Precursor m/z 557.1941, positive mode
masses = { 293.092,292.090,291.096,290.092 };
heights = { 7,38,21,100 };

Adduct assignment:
[2M+Na]+
Mass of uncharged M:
267.1026
Neutral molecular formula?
C14H18ClNO2
Which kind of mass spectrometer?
Bruker timsTOF Pro 2
CE:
stepped 20/40/60 eV
CCS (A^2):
219.8
